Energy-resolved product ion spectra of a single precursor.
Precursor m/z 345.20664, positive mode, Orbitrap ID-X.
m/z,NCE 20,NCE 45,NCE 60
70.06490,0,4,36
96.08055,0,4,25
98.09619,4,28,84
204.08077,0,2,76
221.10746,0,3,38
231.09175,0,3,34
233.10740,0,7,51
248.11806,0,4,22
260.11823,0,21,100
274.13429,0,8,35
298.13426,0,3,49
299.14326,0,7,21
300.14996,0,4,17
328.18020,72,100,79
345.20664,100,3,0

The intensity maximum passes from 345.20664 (C22H25N4+) at low energy to 260.11823 (C17H14N3+) at high energy.
Question: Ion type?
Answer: [M+H]+
Question: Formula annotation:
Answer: C22H24N4
Question: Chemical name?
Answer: 1-(5,6-DIPHENYL-2-PYRAZINYL)-4-PIPERIDINEMETHANAMINE
Question: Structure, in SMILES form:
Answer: NCC1CCN(c2cnc(-c3ccccc3)c(-c3ccccc3)n2)CC1
